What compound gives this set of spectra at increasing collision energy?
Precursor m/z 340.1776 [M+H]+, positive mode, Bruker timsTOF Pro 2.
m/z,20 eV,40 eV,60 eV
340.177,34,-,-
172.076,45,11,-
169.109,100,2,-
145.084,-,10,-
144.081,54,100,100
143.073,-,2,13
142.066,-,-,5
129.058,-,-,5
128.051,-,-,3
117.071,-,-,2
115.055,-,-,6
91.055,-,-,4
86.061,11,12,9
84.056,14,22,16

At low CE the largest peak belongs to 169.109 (C7H13N4O+); by high CE, 144.081 (C10H10N+) is largest.
Assign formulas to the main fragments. 172.076 C11H10NO+, 169.109 C7H13N4O+, 144.081 C10H10N+, 143.073 C10H9N+, 86.061 C4H8NO+, 84.056 C3H6N3+
Molecular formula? C18H21N5O2
Output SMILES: Cc1cccc2[nH]cc(CC(=O)N3CCOCC3c3ncnn3C)c12
